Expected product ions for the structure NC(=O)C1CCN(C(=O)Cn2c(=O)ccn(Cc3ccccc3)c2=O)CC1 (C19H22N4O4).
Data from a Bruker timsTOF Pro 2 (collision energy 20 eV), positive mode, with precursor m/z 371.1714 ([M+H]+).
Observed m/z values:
mass 91.0544; abundance 27; ion C7H7+ / mass 129.1028; abundance 281; ion C6H13N2O+ / mass 215.0820; abundance 170; ion C12H11N2O2+ / mass 243.0769; abundance 1000; ion C13H11N2O3+ / mass 371.1715; abundance 134; ion C19H23N4O4+
Ion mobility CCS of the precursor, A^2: 182.9
